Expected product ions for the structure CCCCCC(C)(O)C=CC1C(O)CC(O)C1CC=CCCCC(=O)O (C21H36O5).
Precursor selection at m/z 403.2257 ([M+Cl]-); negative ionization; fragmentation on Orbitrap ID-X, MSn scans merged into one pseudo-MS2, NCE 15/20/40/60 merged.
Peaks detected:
367.2472 100 C21H35O5-
171.1020 10 C9H15O3-
43.0186 8 C2H3O-
165.1278 7 C11H17O-
209.1174 5 C12H17O3-
111.0811 4 C7H11O-
181.1226 4 C11H17O2-
83.0498 4 C5H7O-
323.2212 4 C19H31O4-
261.2212 4 C18H29O-
41.0030 3 C2HO-
59.0134 3 C2H3O2-
113.0968 2 C7H13O-
207.1745 2 C14H23O-
191.1070 2 C12H15O2-
